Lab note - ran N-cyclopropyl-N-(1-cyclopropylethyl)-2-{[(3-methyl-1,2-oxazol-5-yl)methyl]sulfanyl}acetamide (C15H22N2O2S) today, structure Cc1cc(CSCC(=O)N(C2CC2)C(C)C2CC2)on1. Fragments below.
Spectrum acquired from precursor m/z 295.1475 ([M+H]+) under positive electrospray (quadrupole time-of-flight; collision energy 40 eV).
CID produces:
68.050: 186; 69.070: 255; 84.081: 149; 85.011: 139; 96.044: 559; 114.038: 174; 126.128: 999; 128.017: 157
